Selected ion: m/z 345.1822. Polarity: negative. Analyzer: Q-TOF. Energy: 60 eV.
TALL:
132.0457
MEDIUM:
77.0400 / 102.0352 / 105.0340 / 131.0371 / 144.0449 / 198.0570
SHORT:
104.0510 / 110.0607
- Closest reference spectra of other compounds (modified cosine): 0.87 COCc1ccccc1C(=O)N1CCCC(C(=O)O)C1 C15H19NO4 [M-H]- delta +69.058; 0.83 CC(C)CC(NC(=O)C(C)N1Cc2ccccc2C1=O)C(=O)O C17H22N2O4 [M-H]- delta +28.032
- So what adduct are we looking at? [M-H]-
- Monoisotopic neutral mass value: 346.1893
- Candidate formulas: C19H26N2O4 (+0.6 ppm), C20H27FN2S (+4.6 ppm), C13H28F2N2O6 (-6.0 ppm), C9H25ClF2N10 (-7.4 ppm); 39 CHNOPSFCl formulas within 10 ppm
- Formula: C19H26N2O4
- Assign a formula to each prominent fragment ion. 198.0570 C12H8NO2-; 132.0457 C8H6NO-; 102.0352 C7H4N-
- What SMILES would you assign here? CC1NC(=O)CCC1NC(=O)c1ccccc1COC1CCOCC1
- Substance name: N-(2-methyl-6-oxopiperidin-3-yl)-2-[(oxan-4-yloxy)methyl]benzamide
